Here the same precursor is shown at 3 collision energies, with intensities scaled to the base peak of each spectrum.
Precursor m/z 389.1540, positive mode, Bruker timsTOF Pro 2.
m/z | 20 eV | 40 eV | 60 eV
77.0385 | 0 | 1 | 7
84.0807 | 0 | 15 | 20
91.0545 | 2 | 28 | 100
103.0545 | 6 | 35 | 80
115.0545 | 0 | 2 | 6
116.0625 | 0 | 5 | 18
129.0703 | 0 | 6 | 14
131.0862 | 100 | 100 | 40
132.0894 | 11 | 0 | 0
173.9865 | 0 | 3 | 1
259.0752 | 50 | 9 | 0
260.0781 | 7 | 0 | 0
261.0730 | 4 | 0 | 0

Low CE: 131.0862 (C10H11+) most intense. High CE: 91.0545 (C7H7+) most intense.
- Adduct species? [M+H]+
- Main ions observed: 131.0862 C10H11+, 129.0703 C10H9+, 116.0625 C9H8+, 103.0545 C8H7+, 91.0545 C7H7+, 84.0807 C5H10N+
- Deduce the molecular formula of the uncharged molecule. C20H24N2O4S
- Connectivity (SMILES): O=C(NC1(c2ccccc2)CCC1)c1ccc(S(=O)(=O)N2CCCCC2)o1
